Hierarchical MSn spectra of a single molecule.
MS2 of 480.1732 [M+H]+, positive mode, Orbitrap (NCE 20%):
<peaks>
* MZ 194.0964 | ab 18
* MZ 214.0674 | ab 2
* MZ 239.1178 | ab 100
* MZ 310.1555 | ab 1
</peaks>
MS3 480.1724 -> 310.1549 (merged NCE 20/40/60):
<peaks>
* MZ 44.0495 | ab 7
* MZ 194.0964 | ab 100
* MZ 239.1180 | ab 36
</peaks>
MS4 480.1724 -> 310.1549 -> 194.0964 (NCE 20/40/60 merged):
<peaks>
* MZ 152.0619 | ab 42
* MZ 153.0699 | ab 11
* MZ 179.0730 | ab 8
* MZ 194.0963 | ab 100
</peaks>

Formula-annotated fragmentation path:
C26H24F2N3O4+ -(C8H4F2O2)-> C18H20N3O2+ -(C4H8N2O2)-> C14H12N+
{"formula": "C26H23F2N3O4", "smiles": "CC(NC(=O)C(O)c1cc(F)cc(F)c1)C(=O)NC1C(=O)N(C)c2ccccc2-c2ccccc21"}
